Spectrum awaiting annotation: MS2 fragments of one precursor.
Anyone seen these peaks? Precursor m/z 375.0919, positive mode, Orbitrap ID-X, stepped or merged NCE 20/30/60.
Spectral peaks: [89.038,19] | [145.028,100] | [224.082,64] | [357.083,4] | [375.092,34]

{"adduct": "[M+H]+", "formula": "C20H14N4O2S", "groups": "amide, benzene ring, furan, pyrazole, thiazole", "smiles": "Cc1cc(NC(=O)c2cc3ccccc3o2)n(-c2nc3ccccc3s2)n1"}
